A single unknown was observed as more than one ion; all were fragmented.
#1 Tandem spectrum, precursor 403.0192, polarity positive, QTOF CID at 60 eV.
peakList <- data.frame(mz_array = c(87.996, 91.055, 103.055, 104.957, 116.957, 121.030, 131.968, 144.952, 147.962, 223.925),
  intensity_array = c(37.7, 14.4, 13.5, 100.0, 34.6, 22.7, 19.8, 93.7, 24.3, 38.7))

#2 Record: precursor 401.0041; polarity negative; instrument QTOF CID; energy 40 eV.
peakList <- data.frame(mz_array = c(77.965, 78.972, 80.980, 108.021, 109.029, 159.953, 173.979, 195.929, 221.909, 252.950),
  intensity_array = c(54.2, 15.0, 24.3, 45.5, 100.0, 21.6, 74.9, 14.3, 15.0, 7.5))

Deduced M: 402.0119 from 403.0192 as [M+H]+; 402.0114 from 401.0041 as [M-H]-.
FORMULA	C15H15ClN2O5S2
FRAGMENTS	from the [M-H]- precursor, 173.979 C6H5ClNOS-, 159.953 C4H2NO2S2-, 109.029 C6H5O2-, 80.980 C4HS-, 77.965 NO2S-
NAME	5-chloro-N-[(2,3-dihydro-1,4-benzodioxin-2-yl)methyl]-N-methyl-2-sulfamoylthiophene-3-carboxamide
SMILES	CN(CC1COc2ccccc2O1)C(=O)c1cc(Cl)sc1S(N)(=O)=O
